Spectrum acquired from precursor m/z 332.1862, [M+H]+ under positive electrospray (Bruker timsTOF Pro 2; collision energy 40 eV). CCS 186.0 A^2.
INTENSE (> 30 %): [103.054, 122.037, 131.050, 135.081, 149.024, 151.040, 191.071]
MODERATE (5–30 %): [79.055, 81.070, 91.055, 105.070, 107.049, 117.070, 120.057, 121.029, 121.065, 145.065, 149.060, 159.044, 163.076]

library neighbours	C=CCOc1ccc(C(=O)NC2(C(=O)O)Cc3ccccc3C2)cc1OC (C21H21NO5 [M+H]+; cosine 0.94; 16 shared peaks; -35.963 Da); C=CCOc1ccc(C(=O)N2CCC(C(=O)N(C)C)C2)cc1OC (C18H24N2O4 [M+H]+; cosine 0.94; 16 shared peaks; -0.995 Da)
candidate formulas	C19H25NO4 (+1.7 ppm), C12H22F5N5 (-1.9 ppm), C13H27F2NO6 (-5.2 ppm), C17H24F3NO2 (+9.1 ppm); 27 CHNOPSFCl formulas within 10 ppm
formula	C19H25NO4
fragments	191.071 C11H11O3+, 163.076 C10H11O2+, 151.040 C8H7O3+, 149.024 C8H5O3+, 135.081 C9H11O+, 131.050 C9H7O+, 122.037 C7H6O2+, 103.054 C8H7+
rdbe	8
smiles	c1c(C(=O)N2CCOC(C3CCC3)C2)ccc(OCC=C)c1OC
